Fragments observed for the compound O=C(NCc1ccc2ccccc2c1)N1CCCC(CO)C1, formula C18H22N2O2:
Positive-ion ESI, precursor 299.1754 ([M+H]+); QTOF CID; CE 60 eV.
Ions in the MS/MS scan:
MZ	I %	Ion
141.0706	100	C11H9+
116.1076	4	C6H14NO+
115.0547	65
98.0968	7	C6H12N+
79.0540	2	C6H7+
70.0651	3	C4H8N+
CCS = 172.8
